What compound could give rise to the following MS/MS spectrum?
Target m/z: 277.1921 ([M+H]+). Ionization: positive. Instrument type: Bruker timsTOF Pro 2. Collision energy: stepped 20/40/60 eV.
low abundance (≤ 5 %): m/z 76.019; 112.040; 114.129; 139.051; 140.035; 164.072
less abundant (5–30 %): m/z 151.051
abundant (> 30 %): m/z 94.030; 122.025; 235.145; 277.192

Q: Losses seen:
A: C3H6 (propene) to 235.145
Q: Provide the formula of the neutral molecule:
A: C16H24N2O2
Q: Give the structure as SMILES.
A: CCC1(CC)CN(C(=O)c2ccc(OC(C)C)cn2)C1
Q: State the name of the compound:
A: 2-(3,3-diethylazetidine-1-carbonyl)-5-(propan-2-yloxy)pyridine
